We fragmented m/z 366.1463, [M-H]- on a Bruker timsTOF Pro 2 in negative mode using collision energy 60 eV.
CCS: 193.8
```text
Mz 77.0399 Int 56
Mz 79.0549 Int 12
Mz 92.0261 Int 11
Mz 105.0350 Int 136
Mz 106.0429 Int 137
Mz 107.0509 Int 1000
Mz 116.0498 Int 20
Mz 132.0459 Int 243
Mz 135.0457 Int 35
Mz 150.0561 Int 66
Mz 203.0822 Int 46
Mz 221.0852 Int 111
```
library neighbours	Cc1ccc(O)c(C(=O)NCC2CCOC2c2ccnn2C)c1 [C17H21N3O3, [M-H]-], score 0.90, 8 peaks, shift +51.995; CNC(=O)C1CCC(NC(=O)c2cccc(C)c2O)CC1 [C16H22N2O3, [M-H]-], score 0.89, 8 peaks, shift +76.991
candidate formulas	C13H26F4NO4P (+0.1 ppm), C20H21N3O4 (+1.0 ppm), C15H27F2N3OS2 (-7.6 ppm), C8H18F5N9O2 (+8.8 ppm), C16H25N5OS2 (+9.6 ppm); 76 CHNOPSFCl formulas within 10 ppm
formula	C20H21N3O4
name	2-hydroxy-5-methyl-N-{[4-(3-oxopiperazine-1-carbonyl)phenyl]methyl}benzamide
smiles	N(Cc1ccc(C(=O)N2CCNC(=O)C2)cc1)C(=O)c1cc(C)ccc1O
